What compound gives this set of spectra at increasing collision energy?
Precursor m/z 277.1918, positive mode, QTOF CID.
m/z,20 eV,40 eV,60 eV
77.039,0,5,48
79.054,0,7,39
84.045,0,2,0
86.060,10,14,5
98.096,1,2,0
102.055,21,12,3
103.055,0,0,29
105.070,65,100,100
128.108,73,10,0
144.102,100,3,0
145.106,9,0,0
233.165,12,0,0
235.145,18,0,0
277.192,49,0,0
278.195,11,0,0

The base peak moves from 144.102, C7H14NO2+, at the lowest energy to 105.070, C8H9+, at the highest.
Ionized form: [M+H]+. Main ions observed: 235.145 C13H19N2O2+, 233.165 C14H21N2O+, 144.102 C7H14NO2+, 128.108 C7H14NO+, 105.070 C8H9+, 103.055 C8H7+, 86.060 C4H8NO+, 79.054 C6H7+. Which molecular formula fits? C16H24N2O2. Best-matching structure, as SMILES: Cc1cccc(CNC(=O)CN(C(C)C)C2COC2)c1. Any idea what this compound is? N-[(3-methylphenyl)methyl]-2-[(oxetan-3-yl)(propan-2-yl)amino]acetamide.
